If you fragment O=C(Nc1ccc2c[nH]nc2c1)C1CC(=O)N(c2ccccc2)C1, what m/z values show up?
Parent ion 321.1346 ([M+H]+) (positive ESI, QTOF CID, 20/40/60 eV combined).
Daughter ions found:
77.039;16 (C6H5+),
79.055;8 (C6H7+),
106.066;100 (C7H8N+),
117.045;2 (C7H5N2+),
134.072;25 (C7H8N3+),
135.056;4,
146.072;3 (C8H8N3+),
160.077;5 (C10H10NO+),
170.072;2 (C10H8N3+),
188.082;44 (C10H10N3O+),
216.077;58 (C11H10N3O2+),
321.135;23 (C18H17N4O2+)
CCS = 185.1
